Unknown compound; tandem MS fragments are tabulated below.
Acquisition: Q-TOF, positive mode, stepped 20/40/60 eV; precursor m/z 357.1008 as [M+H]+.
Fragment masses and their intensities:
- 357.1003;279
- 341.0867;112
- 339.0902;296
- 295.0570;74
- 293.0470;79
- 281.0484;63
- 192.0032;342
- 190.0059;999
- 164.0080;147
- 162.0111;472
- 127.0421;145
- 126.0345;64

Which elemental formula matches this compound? C19H17ClN2O3
Inferred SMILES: COc1cc(C)c(NC(=O)c2cc(Cl)cc3cccnc23)cc1OC
